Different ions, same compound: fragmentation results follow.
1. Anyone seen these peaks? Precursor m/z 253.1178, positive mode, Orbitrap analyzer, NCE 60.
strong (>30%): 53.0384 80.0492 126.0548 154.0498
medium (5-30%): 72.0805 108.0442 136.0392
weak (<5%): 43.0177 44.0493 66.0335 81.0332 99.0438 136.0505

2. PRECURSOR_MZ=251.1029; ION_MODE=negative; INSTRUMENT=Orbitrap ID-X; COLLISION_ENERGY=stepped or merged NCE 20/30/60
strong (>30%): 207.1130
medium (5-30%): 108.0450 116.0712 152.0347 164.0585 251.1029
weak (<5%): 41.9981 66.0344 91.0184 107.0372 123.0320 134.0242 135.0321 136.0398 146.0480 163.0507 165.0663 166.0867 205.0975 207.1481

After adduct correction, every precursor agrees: 252.1105 from 253.1178 as [M+H]+; 252.1102 from 251.1029 as [M-H]-.
Question: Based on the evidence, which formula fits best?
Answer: C12H16N2O4
Question: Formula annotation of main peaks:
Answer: from the [M-H]- precursor, 207.1130 C11H15N2O2-, 164.0585 C8H8N2O2-, 116.0712 C5H10NO2-, 108.0450 C6H6NO-, 107.0372 C6H5NO-
Question: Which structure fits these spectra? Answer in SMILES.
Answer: CCCN(CC(=O)O)C(=O)c1ccc(C)[nH]c1=O
